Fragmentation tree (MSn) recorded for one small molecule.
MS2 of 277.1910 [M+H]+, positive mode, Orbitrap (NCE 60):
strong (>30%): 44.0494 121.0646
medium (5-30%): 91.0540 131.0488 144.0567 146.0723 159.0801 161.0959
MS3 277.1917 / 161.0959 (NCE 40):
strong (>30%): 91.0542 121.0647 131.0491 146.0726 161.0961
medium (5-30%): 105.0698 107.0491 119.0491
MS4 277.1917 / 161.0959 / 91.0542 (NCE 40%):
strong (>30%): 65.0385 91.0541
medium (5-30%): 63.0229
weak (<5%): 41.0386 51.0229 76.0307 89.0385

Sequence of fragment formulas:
C16H25N2O2+, minus C5H12N2O gives C11H13O+, minus C4H6O gives C7H7+
- Give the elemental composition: C16H24N2O2
- Structural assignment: COc1ccc(C2C(CNC(C)=O)CCCN2C)cc1
